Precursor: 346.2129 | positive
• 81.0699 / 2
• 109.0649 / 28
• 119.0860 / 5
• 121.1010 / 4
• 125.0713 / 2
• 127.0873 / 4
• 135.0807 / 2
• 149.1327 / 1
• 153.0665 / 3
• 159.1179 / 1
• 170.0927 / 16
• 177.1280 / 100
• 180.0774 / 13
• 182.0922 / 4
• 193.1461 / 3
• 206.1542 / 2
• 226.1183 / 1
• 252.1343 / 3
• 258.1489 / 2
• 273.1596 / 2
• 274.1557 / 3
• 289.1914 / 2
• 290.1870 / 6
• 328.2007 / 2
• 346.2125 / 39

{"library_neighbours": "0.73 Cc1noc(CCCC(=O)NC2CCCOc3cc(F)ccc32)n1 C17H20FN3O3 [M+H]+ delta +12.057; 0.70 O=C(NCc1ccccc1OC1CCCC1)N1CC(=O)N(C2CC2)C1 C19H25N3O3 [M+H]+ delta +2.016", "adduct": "[M+H]+", "neutral_mass": "345.2052", "formula": "C19H27N3O3", "fragments": "290.1870 C16H24N3O2+; 180.0774 C8H10N3O2+; 177.1280 C12H17O+; 170.0927 C7H12N3O2+; 109.0649 C7H9O+", "name": "6-{[2-(5-ethylfuran-2-yl)azepan-1-yl]methyl}-1,3-dimethyl-1,2,3,4-tetrahydropyrimidine-2,4-dione", "smiles": "C(C)c1ccc(C2CCCCCN2Cc2cc(=O)n(C)c(=O)n2C)o1", "instrument": "Bruker timsTOF Pro 2", "collision_energy": "20 eV", "ccs": "183.4"}
